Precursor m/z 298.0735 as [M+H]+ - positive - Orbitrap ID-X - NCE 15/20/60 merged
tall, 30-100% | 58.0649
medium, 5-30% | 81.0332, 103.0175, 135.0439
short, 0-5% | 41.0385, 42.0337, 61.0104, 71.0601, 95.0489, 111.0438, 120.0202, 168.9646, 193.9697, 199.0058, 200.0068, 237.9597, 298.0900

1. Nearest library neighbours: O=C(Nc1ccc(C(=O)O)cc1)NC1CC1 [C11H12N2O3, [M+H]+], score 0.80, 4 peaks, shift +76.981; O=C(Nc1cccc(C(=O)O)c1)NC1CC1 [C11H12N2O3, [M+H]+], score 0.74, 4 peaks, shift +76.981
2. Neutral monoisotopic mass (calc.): 297.0671
3. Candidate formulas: C7H13F5N3O2P (-1.1 ppm), C8H15F4NO4S (+1.5 ppm), C13H15NO5S (-2.9 ppm), C7H14F3NO8 (-3.1 ppm), C13H12FNO6 (+4.6 ppm); 20 CHNOPSFCl formulas within 5 ppm
4. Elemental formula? C13H15NO5S
5. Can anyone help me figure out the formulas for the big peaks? 199.0058 C8H7O4S+, 135.0439 C8H7O2+, 103.0175 C7H3O+, 81.0332 C5H5O+, 58.0649 C3H8N+
6. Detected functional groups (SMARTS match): ester; amide; sulfone; methoxy; benzene ring
7. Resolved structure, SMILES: COC(=O)c1ccc(S(=O)(=O)CC(=O)NC2CC2)cc1
